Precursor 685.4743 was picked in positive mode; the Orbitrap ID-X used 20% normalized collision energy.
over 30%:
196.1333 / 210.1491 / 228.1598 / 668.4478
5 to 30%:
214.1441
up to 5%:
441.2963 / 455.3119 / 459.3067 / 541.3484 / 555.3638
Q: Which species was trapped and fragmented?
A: [M+NH4]+
Q: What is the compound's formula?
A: C35H61N3O9
Q: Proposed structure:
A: CCC(C)C1C(=O)OC(C(C)C)C(=O)N(C)C(C(C)C)C(=O)OC(C(C)C)C(=O)N(C)C(C(C)C)C(=O)OC(CC(C)C)C(=O)N1C
